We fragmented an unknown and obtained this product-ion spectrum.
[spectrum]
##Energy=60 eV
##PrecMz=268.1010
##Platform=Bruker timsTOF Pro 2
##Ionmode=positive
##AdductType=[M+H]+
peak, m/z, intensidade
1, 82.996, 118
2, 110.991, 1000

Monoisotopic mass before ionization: 267.0929. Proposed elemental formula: C13H17NO3S. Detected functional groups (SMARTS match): ester, amide, pyrrolidine, thiophene. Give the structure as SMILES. CCOC(=O)C1(C)CCCN1C(=O)c1cccs1.
